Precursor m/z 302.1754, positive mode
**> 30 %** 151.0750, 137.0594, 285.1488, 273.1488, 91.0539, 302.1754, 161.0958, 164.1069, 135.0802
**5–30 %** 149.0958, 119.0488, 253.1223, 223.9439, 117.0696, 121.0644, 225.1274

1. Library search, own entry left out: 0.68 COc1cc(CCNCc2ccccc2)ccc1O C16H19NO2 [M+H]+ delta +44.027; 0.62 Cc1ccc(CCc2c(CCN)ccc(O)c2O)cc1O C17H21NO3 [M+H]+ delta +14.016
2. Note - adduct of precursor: [M+H]+
3. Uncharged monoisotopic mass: 301.1678
4. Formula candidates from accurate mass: C10H25ClFN5O2 (+0.1 ppm), C18H23NO3 (+1.1 ppm), C8H24FN7O2S (-5.0 ppm); 11 CHNOPSFCl formulas within 5 ppm
5. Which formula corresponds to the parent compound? C18H23NO3
6. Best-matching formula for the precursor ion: C18H24NO3+
7. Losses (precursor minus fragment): H3N (ammonia) to 285.1488
8. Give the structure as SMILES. COC1=CCC2=C(CCNC2Cc2ccc(O)c(OC)c2)C1
9. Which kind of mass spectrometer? Orbitrap ID-X
10. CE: merged NCE 20/30/60
